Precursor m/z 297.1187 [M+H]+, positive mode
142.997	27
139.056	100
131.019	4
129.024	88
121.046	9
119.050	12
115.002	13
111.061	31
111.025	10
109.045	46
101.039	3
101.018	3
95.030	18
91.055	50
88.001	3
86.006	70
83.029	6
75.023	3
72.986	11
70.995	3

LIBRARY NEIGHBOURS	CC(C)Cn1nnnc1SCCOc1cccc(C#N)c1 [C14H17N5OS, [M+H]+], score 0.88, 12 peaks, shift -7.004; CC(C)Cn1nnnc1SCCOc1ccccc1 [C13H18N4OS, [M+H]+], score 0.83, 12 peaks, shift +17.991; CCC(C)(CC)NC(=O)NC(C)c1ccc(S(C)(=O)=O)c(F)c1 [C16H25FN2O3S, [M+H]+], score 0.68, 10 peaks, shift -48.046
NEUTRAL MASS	296.1107
CANDIDATE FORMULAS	C10H18F2N4O2S (-1.5 ppm), C13H17FN4OS (+2.4 ppm), C14H26Cl2S (-6.1 ppm), C14H18FN2O2P (+8.2 ppm), C8H20N6O2S2 (+8.5 ppm); 34 CHNOPSFCl formulas within 10 ppm
FORMULA	C13H17FN4OS
FRAGMENTS	139.056 C8H8FO+, 111.061 C7H8F+, 109.045 C7H6F+, 95.030 C6H4F+, 91.055 C7H7+
DIAGNOSTIC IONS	109.045 = fluorobenzyl
SMILES	CC(C)Cn1nnnc1SCCOc1ccccc1F
INSTRUMENT	Bruker timsTOF Pro 2
COLLISION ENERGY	40 eV
CCS	163.5
